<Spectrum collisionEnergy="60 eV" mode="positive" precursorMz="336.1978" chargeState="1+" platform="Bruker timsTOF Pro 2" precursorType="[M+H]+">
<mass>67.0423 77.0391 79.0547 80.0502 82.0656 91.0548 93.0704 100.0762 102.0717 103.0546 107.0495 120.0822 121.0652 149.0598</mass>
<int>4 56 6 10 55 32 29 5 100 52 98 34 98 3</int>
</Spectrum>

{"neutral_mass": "335.1897", "fragments": "121.0652 C8H9O+, 120.0822 C5H11FNO+, 107.0495 C7H7O+, 103.0546 C8H7+, 102.0717 C5H9FN+, 91.0548 C7H7+, 82.0656 C5H8N+, 77.0391 C6H5+", "formula": "C19H26FNO3", "smiles": "O=C(CCc1cccc(OC2CCCC2)c1)N1CC(F)CC1CO", "name": "3-[3-(cyclopentyloxy)phenyl]-1-[(2S,4S)-4-fluoro-2-(hydroxymethyl)pyrrolidin-1-yl]propan-1-one"}
